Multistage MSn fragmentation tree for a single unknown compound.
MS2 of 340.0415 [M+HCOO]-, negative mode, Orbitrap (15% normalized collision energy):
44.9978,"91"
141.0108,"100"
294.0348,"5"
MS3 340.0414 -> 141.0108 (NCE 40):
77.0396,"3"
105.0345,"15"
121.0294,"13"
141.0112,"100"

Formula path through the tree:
C15H15ClNO4S- -(C8H9NO3S)-> C7H6ClO-
Empirical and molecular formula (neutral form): C14H14ClNO2S
Putative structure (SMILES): Cc1cc(Cl)ccc1OCCNC(=O)c1cccs1
